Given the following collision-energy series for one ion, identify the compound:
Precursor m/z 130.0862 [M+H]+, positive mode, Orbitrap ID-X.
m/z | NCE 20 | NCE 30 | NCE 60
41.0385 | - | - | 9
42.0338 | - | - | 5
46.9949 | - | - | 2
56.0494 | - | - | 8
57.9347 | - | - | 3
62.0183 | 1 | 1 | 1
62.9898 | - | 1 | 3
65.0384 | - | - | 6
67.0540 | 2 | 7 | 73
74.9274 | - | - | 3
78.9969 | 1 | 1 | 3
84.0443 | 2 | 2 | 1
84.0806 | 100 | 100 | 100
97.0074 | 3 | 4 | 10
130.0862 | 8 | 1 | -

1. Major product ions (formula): 84.0806 C5H10N+, 67.0540 C5H7+
2. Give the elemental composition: C6H11NO2
3. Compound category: Amino acids, peptides, and analogues
4. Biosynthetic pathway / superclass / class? Amino acids and Peptides > Small peptides > Aminoacids
5. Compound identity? cycloleucine
6. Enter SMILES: C(=O)(O)C1(N)CCCC1
